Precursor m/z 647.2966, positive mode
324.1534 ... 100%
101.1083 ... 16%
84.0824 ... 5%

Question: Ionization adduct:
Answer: [2M+H]+
Question: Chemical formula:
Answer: C16H19F2N3O2
Question: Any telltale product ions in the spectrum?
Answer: 84.0824 = tetrahydropyridinium (piperidine type)
Question: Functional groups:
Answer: amide; lactam; primary amine; benzene ring; piperidine; aryl fluoride
Question: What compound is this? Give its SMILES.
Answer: NC1CCCN(C(=O)C2CCN(c3ccc(F)c(F)c3)C2=O)C1
Question: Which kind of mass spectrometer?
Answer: Bruker timsTOF Pro 2
Question: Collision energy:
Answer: 20/40/60 eV combined
Question: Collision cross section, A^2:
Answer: 232.1
